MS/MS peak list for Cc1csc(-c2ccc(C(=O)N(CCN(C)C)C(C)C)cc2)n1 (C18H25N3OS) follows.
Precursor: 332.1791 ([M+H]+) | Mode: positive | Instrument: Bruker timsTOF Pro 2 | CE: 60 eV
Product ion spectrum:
LARGE (30-100%): 174.038 [C10H8NS+] 202.032 [C11H8NOS+] | MEDIUM (5-30%): 147.027 245.075 [C13H13N2OS+] | SMALL (0-5%): 159.014 [C9H5NS+] 173.030 [C10H7NS+] 130.066 [C9H8N+]
